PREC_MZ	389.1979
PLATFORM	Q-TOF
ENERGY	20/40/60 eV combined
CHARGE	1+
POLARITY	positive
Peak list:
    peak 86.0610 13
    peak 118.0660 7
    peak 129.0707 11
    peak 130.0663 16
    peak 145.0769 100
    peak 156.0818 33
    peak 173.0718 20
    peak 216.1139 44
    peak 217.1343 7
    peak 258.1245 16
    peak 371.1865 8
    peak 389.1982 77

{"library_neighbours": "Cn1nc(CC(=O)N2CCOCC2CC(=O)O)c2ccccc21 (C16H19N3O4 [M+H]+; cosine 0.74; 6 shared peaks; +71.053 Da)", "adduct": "[M+H]+", "formula": "C23H24N4O2", "precursor_ion": "C23H25N4O2+", "fragments": "216.1139 C12H14N3O+, 173.0718 C10H9N2O+, 156.0818 C11H10N+, 145.0769 C9H9N2+, 130.0663 C9H8N+", "diagnostic_ions": "130.0663 = indolylmethyl (quinolinium)", "rdbe": "14", "groups": "amide; benzene ring; indole; morpholine; pyrazole", "smiles": "C1(Cc2c[nH]c3ccccc23)COCCN1C(=O)Cc1nn(C)c2ccccc12"}
